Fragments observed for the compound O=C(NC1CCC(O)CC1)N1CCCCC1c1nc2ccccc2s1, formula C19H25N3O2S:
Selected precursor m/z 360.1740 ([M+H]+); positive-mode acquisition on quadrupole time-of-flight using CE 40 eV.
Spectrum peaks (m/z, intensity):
small:
81.0697
medium:
245.0735
large:
84.0807 136.0220
